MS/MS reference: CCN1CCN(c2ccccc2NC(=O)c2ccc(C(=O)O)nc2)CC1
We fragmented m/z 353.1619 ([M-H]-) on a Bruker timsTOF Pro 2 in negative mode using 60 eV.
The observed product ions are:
peak_mz    int (%)    assignment
--------------------------------
78.036     100.0      C5H4N-
117.046    3.8        C7H5N2-
130.066    2.3        C9H8N-
132.033    9.1        C7H4N2O-
159.056    7.7        C9H7N2O-
CCS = 187.1
